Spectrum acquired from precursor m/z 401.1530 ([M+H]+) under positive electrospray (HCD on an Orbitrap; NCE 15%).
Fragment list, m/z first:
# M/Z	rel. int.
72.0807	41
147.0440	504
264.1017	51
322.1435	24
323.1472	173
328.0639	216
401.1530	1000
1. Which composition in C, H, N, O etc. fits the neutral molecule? C21H24N2O4S
2. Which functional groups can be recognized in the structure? amide, sulfonamide, benzene ring
3. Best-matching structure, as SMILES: CCN(CC)S(=O)(=O)c1ccc2c(c1)CCN2C(=O)c1ccc2c(c1)CCO2
